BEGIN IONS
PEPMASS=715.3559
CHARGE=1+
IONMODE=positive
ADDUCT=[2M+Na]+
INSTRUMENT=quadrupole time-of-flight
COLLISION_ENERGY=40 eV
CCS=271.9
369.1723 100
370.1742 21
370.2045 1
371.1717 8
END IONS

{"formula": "C18H26N4OS", "fragments": "369.1723 C18H26N4NaOS+"}
